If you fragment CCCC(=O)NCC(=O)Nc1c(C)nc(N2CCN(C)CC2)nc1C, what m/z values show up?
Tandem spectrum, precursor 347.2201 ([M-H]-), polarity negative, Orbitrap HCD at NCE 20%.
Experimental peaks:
# 30-100%
347.2191 [C17H27N6O2-]
# 5-30%
277.1772 [C13H21N6O-]
# 0-5%
126.0554 [C6H8NO2-]	220.1559 [C11H18N5-]
